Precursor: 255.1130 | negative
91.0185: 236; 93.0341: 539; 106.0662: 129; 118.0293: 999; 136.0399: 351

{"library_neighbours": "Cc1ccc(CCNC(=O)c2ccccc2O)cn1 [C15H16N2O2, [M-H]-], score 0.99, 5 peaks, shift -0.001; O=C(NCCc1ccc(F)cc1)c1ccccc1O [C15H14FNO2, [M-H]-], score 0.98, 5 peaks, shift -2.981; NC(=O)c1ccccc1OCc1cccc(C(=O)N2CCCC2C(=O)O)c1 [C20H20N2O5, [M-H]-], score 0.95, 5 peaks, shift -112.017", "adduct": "[M-H-H2O]-", "formula": "C15H18N2O3", "precursor_ion": "C15H15N2O2-", "fragments": "136.0399 C7H6NO2-; 118.0293 C7H4NO-; 106.0662 C7H8N-; 93.0341 C6H5O-; 91.0185 C6H3O-", "rdbe": "8", "smiles": "c12cccc(O)c1CCC2NC(=O)C1CN(C(C)=O)C1", "instrument": "Bruker timsTOF Pro 2", "collision_energy": "40 eV", "ccs": "163.6"}
